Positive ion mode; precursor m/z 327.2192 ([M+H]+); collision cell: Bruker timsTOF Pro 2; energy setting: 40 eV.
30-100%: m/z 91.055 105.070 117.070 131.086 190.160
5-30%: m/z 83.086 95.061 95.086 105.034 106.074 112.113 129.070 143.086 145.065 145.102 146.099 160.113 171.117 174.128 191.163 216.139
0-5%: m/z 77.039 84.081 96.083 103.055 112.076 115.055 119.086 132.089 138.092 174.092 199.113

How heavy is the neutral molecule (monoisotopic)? 326.2107. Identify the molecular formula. C19H26N4O. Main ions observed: 216.139 C14H18NO+, 190.160 C13H20N+, 145.102 C11H13+, 131.086 C10H11+, 117.070 C9H9+, 112.113 C7H14N+, 105.070 C8H9+, 91.055 C7H7+. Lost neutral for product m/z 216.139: C5H9N3. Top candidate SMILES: CC1(c2ccccc2)CCCN(C(=O)NCCc2cn[nH]c2)CC1.
